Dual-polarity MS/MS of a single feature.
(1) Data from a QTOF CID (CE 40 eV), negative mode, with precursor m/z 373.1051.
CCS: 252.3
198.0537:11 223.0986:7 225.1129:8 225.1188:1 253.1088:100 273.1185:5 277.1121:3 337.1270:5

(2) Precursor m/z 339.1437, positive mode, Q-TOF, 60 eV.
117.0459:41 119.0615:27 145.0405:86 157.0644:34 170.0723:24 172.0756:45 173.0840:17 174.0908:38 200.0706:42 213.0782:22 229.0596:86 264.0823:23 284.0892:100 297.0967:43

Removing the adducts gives 338.1357 from 373.1051 as [M+Cl]-; 338.1364 from 339.1437 as [M+H]+.
Question: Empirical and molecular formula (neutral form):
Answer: C16H17F3N4O
Question: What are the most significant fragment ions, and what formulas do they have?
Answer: from the [M+H]+ precursor, 297.0967 C13H12F3N4O+, 284.0892 C12H11F3N4O+, 264.0823 C12H10F2N4O+, 213.0782 C11H9N4O+
Question: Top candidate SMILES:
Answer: O=C(CC(F)(F)F)Nc1cccc(-c2nnc3n2CCCCC3)c1
Question: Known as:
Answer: 3,3,3-trifluoro-N-(3-{5H,6H,7H,8H,9H-[1,2,4]triazolo[4,3-a]azepin-3-yl}phenyl)propanamide
